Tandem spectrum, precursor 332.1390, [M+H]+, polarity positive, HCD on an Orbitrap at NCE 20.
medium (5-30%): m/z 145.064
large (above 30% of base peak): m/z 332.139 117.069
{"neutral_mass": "331.1321", "formula": "C20H17N3O2", "fragments": "117.069 C9H9+", "smiles": "CCc1nc2cc(-c3noc(C4(c5ccccc5)CC4)n3)ccc2o1"}
